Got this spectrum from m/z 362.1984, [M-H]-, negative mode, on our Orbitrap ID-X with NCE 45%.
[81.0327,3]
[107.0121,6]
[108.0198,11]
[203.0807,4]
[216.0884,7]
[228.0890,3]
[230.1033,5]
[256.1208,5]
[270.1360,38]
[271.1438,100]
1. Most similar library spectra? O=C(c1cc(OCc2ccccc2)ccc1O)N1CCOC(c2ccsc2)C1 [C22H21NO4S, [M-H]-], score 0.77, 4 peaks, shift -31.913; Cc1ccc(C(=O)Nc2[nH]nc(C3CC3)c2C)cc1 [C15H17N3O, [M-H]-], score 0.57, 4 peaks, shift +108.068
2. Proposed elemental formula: C21H25N5O
3. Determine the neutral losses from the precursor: C7H8 (toluene) to 270.1360
4. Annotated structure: C(=O)(Nc1cnn(Cc2ccccc2)c1)c1cn(C)nc1C1CCCCC1
